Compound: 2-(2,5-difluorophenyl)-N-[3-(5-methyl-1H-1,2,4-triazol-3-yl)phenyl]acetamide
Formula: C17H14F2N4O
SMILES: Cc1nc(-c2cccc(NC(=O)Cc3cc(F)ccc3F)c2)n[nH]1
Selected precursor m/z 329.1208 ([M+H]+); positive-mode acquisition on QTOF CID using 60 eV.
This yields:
BIG PEAKS, 30-100% | 127.0358 [C7H5F2+]; 147.0796
MID-SIZE PEAKS, 5-30% | 92.0498 [C6H6N+]; 101.0202; 107.0293 [C7H4F+]; 107.0609; 118.0530; 119.0606; 134.0717; 174.0905; 175.0983 [C9H11N4+]
SMALL PEAKS, 0-5% | 173.0824 [C9H9N4+]
